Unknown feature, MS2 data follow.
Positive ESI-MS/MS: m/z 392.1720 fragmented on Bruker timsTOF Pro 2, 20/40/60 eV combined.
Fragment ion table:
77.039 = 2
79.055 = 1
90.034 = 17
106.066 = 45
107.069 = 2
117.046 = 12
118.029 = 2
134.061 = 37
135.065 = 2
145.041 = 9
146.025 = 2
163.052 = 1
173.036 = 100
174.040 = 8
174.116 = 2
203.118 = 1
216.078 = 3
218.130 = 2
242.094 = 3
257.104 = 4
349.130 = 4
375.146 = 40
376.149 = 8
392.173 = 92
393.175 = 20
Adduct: [M+H]+
Fragments: 375.146 C21H19N4O3+; 173.036 C9H5N2O2+; 134.061 C8H8NO+; 106.066 C7H8N+; 90.034 C6H4N+
Neutral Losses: H3N (ammonia) to 375.146
Formula: C21H21N5O3
Smiles: NC(=O)c1ccc(CN2CCN(C(=O)c3ccc(-c4ncon4)cc3)CC2)cc1
